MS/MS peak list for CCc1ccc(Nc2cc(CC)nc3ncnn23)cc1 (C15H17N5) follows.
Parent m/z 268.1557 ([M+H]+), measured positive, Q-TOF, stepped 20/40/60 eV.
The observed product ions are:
#mz  INTENSITY
268.1566  100
123.0671  35
95.0355  13
96.0559  8
137.0826  5
253.1319  3
184.1129  3
